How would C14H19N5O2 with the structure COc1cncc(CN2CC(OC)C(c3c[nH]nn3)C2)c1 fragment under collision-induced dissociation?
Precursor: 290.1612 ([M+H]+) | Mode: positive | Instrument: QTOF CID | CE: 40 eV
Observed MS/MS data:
mz:65.0389, i:5
mz:78.0339, i:7
mz:79.0417, i:5
mz:80.0258, i:3
mz:80.0494, i:10
mz:92.0498, i:15
mz:94.0658, i:4
mz:106.0292, i:7
mz:107.0369, i:7
mz:107.0607, i:3
mz:108.0684, i:7
mz:109.0524, i:9
mz:122.0606, i:100
mz:124.0761, i:27
mz:135.0669, i:2
mz:151.0878, i:3
Ion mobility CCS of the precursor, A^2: 169.3
